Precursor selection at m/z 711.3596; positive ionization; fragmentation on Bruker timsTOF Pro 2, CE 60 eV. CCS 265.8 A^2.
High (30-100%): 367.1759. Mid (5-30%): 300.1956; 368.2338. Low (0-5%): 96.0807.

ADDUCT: [2M+Na]+
FORMULA: C18H24N4O3
RDBE: 9
GROUPS: amide; lactam; benzene ring; piperazine; imidazole
NAME: 1-[3-(2,2-dimethyl-3-oxopiperazin-1-yl)-3-oxopropyl]-3-ethyl-2,3-dihydro-1H-1,3-benzodiazol-2-one
SMILES: CCn1c(=O)n(CCC(=O)N2CCNC(=O)C2(C)C)c2ccccc21
